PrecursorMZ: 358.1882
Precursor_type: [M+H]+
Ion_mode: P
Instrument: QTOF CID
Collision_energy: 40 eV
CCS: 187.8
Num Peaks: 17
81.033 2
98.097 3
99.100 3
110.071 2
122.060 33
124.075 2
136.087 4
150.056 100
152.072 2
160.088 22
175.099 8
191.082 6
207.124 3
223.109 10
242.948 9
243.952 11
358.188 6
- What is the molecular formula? C18H23N5O3
- Give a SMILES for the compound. COc1cc(C(=O)N2CC(OC)CC2c2nc(C3CC3)n[nH]2)cc(C)n1
